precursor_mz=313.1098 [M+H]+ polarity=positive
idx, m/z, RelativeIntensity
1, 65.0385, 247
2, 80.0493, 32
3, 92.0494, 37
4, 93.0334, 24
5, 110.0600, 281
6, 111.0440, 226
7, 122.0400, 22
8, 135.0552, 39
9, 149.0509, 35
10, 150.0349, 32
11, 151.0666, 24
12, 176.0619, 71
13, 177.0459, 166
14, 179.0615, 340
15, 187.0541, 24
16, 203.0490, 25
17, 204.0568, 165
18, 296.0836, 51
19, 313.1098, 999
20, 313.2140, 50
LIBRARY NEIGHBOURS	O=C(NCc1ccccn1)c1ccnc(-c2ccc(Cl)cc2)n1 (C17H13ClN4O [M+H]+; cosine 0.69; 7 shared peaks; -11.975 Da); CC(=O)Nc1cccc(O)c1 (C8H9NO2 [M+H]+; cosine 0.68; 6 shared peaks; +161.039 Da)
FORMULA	C16H13FN4O2
SMILES	Oc1cccc(Nc2ncc(F)c(Nc3cccc(O)c3)n2)c1
INSTRUMENT	Orbitrap ID-X, MSn scans merged into one pseudo-MS2
COLLISION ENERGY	NCE 20/40/60 merged
